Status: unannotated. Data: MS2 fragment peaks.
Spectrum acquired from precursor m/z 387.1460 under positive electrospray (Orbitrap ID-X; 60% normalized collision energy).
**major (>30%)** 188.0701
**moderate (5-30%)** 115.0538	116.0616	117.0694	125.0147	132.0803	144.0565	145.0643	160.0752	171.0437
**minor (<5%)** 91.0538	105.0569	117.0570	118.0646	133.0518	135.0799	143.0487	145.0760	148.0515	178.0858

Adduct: [M+H]+
Formula: C21H23ClN2O3
Smiles: c1cc(Cl)cc(CN(CCCO)C(=O)c2ccc3c(c2)CCCC(=O)N3)c1
